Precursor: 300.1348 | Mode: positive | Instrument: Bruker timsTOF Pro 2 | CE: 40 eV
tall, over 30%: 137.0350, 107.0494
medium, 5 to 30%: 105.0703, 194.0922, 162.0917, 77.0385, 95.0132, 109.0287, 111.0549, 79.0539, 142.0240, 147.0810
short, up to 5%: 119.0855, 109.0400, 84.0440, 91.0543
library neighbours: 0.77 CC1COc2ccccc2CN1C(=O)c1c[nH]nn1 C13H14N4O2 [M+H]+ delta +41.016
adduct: [M+H]+
formula: C16H17N3O3
precursor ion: C16H18N3O3+
fragments: 194.0922 C9H12N3O2+, 162.0917 C10H12NO+, 137.0350 C6H5N2O2+, 111.0549 C5H7N2O+, 107.0494 C7H7O+, 105.0703 C8H9+, 95.0132 C5H3O2+, 77.0385 C6H5+
diagnostic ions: 77.0385 = phenyl
groups: amide; benzene ring
smiles: CC1CN(C(=O)c2ccc(=O)n(C)n2)Cc2ccccc2O1
